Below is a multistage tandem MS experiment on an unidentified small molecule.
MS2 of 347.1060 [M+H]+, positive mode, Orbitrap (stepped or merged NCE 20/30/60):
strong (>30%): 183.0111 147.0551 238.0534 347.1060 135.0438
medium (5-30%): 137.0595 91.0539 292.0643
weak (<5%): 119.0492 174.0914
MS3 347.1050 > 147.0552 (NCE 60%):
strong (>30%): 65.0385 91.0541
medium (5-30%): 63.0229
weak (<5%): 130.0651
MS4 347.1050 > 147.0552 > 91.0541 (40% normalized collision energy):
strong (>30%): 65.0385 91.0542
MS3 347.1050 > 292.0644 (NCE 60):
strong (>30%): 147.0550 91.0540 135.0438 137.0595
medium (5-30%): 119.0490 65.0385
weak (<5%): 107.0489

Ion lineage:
C17H19N2O4S+ -(C9H12O3S)-> C8H7N2O+ -(CN2O)-> C7H7+
FORMULA: C17H18N2O4S
SMILES: Cc1cc(OC2CN(S(=O)(=O)c3ccc4c(c3)CCO4)C2)ccn1
